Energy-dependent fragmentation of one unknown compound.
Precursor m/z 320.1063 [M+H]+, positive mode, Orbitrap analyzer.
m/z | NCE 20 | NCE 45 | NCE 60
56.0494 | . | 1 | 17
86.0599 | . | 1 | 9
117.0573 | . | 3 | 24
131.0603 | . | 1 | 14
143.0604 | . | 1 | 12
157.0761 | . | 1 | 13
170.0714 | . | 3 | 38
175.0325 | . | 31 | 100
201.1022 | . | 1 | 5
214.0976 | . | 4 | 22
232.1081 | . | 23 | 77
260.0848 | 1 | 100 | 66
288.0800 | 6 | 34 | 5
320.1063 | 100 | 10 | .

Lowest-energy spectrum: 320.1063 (C15H18N3O3S+) on top. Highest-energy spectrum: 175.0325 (C9H7N2S+) on top.
1. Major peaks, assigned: 288.0800 C14H14N3O2S+, 260.0848 C13H14N3OS+, 214.0976 C12H12N3O+, 175.0325 C9H7N2S+, 170.0714 C10H8N3+, 131.0603 C8H7N2+, 56.0494 C3H6N+
2. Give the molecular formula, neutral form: C15H17N3O3S
3. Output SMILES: COC(=O)CSc1nc(N2CCOCC2)c2ccccc2n1
